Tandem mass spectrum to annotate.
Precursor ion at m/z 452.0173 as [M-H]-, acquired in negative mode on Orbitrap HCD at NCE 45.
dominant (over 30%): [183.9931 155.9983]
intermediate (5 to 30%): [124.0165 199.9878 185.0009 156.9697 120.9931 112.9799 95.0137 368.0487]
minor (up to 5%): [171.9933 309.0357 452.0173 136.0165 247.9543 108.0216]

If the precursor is [M-H]-, then M = 452.0173 + 1.0073 = 453.0246 Da.
Accurate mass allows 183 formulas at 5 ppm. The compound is C20H14ClF2NO5S (-0.8 ppm, 13 rings plus double bonds).
Main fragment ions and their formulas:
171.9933 C7H5ClO3-, loss of C13H8F2NO2S
155.9983 C7H5ClO2-, loss of C13H8F2NO3S
Substructures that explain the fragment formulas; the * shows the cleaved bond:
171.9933 *OC(=O)c1cc(*)c(O)c(Cl)c1
155.9983 *C(=O)c1cc(*)c(O)c(Cl)c1
Correct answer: COC(=O)c1cc(Cl)c(O)c(S(=O)(=O)Nc2cc(-c3ccccc3)c(F)cc2F)c1 with formula C20H14ClF2NO5S
